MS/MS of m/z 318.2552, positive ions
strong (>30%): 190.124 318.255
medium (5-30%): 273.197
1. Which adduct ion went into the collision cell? [M+H]+
2. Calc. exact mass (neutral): 317.2467
3. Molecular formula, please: C19H31N3O
4. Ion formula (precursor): C19H32N3O+
5. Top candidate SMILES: CCN(c1ccc(C(=O)NC2(CN(C)C)CCC2)cc1)C(C)C
6. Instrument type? Bruker timsTOF Pro 2
7. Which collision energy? 20 eV
